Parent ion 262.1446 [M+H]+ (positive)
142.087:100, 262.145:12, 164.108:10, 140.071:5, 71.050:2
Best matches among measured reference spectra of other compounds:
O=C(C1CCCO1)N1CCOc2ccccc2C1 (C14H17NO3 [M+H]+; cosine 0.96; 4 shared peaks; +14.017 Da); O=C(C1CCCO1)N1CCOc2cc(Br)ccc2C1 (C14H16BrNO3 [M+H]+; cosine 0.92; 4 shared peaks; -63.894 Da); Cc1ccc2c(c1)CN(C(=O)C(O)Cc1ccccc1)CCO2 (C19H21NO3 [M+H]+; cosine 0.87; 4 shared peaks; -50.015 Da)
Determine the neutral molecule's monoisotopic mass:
261.1365
Formula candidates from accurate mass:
C8H19N7OS (+0.6 ppm), C15H19NO3 (+3.2 ppm), C13H16FN5 (-6.3 ppm), C12H23NO3S (-9.7 ppm); 10 CHNOPSFCl formulas within 10 ppm
What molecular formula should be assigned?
C15H19NO3
Fragment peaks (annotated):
164.108 C10H14NO+; 142.087 C7H12NO2+; 140.071 C7H10NO2+
Exam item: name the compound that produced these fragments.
7-methyl-4-[(2S)-oxolane-2-carbonyl]-2,3,4,5-tetrahydro-1,4-benzoxazepine
Best-matching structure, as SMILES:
Cc1ccc2c(c1)CN(C(=O)C1CCCO1)CCO2
MS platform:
Bruker timsTOF Pro 2
Energy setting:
20 eV
Collision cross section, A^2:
157.4
